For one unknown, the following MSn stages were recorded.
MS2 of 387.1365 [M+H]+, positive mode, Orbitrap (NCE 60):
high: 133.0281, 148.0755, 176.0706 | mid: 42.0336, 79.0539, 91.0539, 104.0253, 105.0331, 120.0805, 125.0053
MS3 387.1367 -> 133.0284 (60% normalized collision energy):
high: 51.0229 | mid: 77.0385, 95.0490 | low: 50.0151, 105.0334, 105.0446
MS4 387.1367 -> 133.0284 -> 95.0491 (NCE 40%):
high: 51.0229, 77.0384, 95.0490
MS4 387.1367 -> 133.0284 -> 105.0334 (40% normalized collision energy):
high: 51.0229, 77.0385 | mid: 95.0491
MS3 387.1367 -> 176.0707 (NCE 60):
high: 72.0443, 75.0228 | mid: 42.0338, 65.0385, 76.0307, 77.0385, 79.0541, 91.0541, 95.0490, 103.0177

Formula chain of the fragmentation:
C20H23N2O4S+ -(C12H18N2O2S)-> C8H5O2+ -(CO)-> C7H5O+
C20H23N2O4S+ -(C10H13NO2S)-> C10H10NO2+
formula: C20H22N2O4S
smiles: CN(C)C(=O)c1cccc(C(=O)NC2CC(S(=O)(=O)c3ccccc3)C2)c1
name: N1,N1-dimethyl-N3-[(1r,3r)-3-(benzenesulfonyl)cyclobutyl]benzene-1,3-dicarboxamide
